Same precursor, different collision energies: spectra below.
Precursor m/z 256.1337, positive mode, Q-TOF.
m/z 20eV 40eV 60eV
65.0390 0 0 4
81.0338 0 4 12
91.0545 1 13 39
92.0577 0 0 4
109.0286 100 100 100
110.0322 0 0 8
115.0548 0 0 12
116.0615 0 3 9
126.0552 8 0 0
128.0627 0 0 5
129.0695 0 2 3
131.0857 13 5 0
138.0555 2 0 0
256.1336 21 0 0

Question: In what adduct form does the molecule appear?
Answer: [M+H]+
Question: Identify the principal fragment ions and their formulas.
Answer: 131.0857 C10H11+, 115.0548 C9H7+, 109.0286 C6H5O2+, 91.0545 C7H7+, 81.0338 C5H5O+
Question: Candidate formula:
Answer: C16H17NO2
Question: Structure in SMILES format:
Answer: Cc1ccoc1C(=O)NCC1(c2ccccc2)CC1
